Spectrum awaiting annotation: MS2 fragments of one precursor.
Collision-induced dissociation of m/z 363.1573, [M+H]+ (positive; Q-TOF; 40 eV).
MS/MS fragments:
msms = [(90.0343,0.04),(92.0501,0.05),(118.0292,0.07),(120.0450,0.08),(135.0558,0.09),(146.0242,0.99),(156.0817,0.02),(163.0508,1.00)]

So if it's [M+H]+, the molecule itself is 363.1573 - 1.0073 = 362.1500 Da.
10 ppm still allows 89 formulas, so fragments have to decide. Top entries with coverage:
C14H21F3N6S -0.1 ppm, 100%
C16H19FN6O3 -0.7 ppm, 100%
C17H23N4O3P -2.1 ppm, 100%
C19H18N6O2 +2.5 ppm, 100%
C18H23ClN4O2 -2.6 ppm, 100%
Result: C19H18N6O2 (+2.5 ppm, RDBE 14). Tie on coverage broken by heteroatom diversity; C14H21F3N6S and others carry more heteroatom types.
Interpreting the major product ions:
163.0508 C8H7N2O2+, loss of C11H12N4
146.0242 C8H4NO2+, loss of C11H15N5
135.0558 C7H7N2O+, loss of C12H12N4O
120.0450 C7H6NO+, loss of C12H13N5O
118.0292 C7H4NO+, loss of C12H15N5O
Candidate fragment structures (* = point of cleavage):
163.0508 *C(=O)c1cccc(NC(N)=O)c1
146.0242 *C(=O)Nc1cccc(C(*)=O)c1
135.0558 *c1cccc(NC(N)=O)c1
Compound: NC(=O)Nc1cccc(C(=O)N2CC(n3cc(-c4ccccc4)nn3)C2)c1; Formula: C19H18N6O2
